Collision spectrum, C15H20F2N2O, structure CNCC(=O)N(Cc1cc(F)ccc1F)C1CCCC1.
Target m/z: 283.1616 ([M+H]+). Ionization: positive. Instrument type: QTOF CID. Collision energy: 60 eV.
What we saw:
101.0201	8
107.0298	5
127.0358	100
